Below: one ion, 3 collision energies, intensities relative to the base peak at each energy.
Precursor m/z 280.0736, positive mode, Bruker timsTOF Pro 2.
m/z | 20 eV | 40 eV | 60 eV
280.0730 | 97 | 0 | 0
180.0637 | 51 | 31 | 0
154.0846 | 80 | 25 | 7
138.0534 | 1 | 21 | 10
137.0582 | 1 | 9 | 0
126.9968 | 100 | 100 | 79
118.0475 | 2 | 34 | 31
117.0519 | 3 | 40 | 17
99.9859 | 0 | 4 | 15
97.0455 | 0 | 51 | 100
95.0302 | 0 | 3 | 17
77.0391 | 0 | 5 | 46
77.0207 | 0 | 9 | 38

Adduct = [M+H]+
Fragments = 180.0637 C7H9F3NO+, 154.0846 C6H11F3N+, 138.0534 C5H7F3N+, 126.9968 C4H3N2OS+, 118.0475 C5H6F2N+, 117.0519 C6H7F2+, 77.0207 C3H3F2+
Formula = C10H12F3N3OS
Smiles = O=C(Nc1nccs1)N1CCC(C(F)(F)F)CC1
Name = N-(1,3-thiazol-2-yl)-4-(trifluoromethyl)piperidine-1-carboxamide
